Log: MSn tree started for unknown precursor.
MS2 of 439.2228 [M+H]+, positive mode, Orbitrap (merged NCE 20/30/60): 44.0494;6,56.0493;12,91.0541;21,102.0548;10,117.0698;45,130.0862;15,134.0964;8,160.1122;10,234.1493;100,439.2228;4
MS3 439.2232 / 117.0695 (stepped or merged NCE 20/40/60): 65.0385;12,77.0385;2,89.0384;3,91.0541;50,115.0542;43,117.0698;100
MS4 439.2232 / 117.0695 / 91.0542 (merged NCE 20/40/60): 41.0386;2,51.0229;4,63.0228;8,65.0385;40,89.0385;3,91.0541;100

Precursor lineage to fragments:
C25H31N2O5+, minus C16H22N2O5 gives C9H9+, minus C2H2 gives C7H7+
Elemental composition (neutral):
C25H30N2O5
What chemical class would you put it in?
Organic acids and derivatives > Carboxylic acids and derivatives > Amino acids, peptides, and analogues
Can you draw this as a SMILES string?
CCOC(=O)C(CCc1ccccc1)NC(C)C(=O)N1Cc2ccccc2CC1C(=O)O
Putative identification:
quinapril
